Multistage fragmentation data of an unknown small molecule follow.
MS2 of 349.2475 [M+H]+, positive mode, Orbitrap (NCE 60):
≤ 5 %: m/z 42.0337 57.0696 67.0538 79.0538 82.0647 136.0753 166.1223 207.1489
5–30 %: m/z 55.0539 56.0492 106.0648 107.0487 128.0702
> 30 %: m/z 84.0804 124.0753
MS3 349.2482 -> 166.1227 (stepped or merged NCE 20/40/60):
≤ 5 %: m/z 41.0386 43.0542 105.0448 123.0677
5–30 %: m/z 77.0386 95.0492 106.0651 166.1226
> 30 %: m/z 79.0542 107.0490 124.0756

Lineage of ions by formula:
C20H33N2O3+ -(C10H17NO2)-> C10H16NO+
FORMULA: C20H32N2O3
SMILES: Cc1cc(N)c(OC(C)C)cc1C1CCN(C(=O)OC(C)(C)C)CC1
